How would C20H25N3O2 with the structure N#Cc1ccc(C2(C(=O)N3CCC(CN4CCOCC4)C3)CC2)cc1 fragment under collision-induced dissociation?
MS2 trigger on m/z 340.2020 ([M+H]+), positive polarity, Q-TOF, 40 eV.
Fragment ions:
100.0761: 286
115.0546: 198
116.0519: 63
140.0499: 63
142.0656: 999
170.0604: 26
Collision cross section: 182.7
